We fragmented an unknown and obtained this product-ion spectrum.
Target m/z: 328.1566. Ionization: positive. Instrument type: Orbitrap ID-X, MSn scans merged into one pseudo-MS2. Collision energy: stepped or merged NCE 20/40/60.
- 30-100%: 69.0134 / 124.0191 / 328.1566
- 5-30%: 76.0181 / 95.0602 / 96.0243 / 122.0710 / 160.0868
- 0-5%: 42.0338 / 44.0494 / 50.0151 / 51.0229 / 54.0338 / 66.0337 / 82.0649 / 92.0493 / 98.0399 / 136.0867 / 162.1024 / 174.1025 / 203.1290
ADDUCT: [M+H]+
PRECURSOR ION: C17H19FN5O+
FRAGMENTS: 124.0191 C6H3FNO+; 96.0243 C5H3FN+; 76.0181 C5H2N+
FORMULA: C17H18FN5O
GROUPS: amide; pyridine; pyrrolidine; pyrimidine; aryl fluoride
SMILES: Cc1cc(N2CC3CN(C(=O)c4ccncc4F)CC3C2)ncn1
